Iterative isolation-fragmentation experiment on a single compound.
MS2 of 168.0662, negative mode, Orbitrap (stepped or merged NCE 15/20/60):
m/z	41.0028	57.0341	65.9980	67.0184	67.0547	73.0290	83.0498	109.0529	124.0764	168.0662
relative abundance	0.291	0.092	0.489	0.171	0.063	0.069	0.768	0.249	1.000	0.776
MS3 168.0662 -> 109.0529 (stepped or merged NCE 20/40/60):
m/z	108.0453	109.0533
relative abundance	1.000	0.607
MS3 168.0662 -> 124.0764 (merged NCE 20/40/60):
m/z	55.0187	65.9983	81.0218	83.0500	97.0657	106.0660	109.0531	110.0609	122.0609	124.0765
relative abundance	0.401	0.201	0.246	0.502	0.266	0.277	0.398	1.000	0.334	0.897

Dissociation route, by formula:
C8H10NO3- -(C2H3O2)-> C6H7NO-
C8H10NO3- -(CO2)-> C7H10NO-
1. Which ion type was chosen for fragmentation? [M-H]-
2. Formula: C8H11NO3
3. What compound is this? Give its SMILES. Cc1noc(C(C)C)c1C(=O)O
4. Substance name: 5-isopropyl-3-methylisoxazole-4-carboxylic acid
